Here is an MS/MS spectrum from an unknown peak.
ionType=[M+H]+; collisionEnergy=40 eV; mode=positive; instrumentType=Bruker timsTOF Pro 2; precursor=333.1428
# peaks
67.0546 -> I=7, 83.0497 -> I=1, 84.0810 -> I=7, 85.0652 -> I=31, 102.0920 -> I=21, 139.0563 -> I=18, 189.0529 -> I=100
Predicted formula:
C15H19F3N2O3
Annotation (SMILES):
COc1ccc(C(NC(=O)NCC2CCCO2)C(F)(F)F)cc1
Record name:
3-[(oxolan-2-yl)methyl]-1-[2,2,2-trifluoro-1-(4-methoxyphenyl)ethyl]urea
